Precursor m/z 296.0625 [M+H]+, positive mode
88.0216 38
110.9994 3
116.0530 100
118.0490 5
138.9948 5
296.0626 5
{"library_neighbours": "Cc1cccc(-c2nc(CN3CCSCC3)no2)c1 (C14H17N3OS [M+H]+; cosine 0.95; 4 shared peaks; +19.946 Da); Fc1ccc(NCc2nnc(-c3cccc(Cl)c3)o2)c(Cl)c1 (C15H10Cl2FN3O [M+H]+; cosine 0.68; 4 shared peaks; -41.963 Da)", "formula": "C13H14ClN3OS", "precursor_ion": "C13H15ClN3OS+", "fragments": "116.0530 C5H10NS+, 88.0216 C3H6NS+", "smiles": "o1nc(CN2CCSCC2)nc1-c1ccc(Cl)cc1", "instrument": "Bruker timsTOF Pro 2", "collision_energy": "stepped 20/40/60 eV", "ccs": "170.7"}
